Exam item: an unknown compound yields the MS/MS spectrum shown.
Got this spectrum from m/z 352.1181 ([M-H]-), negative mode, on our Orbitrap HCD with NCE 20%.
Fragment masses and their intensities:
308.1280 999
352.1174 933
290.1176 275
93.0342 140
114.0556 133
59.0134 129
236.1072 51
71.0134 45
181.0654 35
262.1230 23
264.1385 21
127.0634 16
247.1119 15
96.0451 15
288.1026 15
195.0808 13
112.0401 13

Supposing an [M-H]- ion, M works out to 352.1181 + 1.0073 = 353.1254 Da.
40 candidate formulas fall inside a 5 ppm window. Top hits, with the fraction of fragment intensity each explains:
C20H19NO5 -2.7 ppm, 100%
C11H21FN5O5P -3.0 ppm, 100%
C12H21ClFN5O4 -3.5 ppm, 100%
Tied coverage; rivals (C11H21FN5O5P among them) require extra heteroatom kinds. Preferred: C20H19NO5, -2.7 ppm, RDBE 12.
Fragment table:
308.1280 C19H18NO3-, loss of carbon dioxide (CO2)
290.1176 C19H16NO2-, loss of CH2O3
236.1072 C16H14NO-, loss of C4H4O4
181.0654 C13H9O-, loss of C7H9NO4
114.0556 C5H8NO2-, loss of C15H10O3
93.0342 C6H5O-, loss of C14H13NO4
71.0134 C3H3O2-, loss of C17H15NO3
59.0134 C2H3O2-, loss of C18H15NO3; acetate or sugar cross-ring ion
Compound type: Organoheterocyclic compounds > Benzopyrans > 1-benzopyrans
Formula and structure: C20H19NO5; NC(CC1c2ccccc2Oc2ccccc21)(C(=O)O)C1CC1C(=O)O
